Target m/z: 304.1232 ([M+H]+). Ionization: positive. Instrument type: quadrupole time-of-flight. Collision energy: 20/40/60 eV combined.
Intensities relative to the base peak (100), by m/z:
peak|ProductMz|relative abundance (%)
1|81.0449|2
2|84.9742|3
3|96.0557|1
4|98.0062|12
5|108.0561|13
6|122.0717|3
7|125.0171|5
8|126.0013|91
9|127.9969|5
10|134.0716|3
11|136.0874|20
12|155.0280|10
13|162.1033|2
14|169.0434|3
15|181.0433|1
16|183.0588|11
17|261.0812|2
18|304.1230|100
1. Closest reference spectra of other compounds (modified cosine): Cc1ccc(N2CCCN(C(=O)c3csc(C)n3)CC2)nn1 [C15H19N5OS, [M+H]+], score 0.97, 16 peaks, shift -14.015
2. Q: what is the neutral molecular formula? C14H17N5OS
3. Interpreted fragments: 136.0874 C7H10N3+; 126.0013 C5H4NOS+; 108.0561 C5H6N3+
4. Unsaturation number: 9
5. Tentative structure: c1ccnnc1N1CCCN(C(=O)c2csc(C)n2)CC1
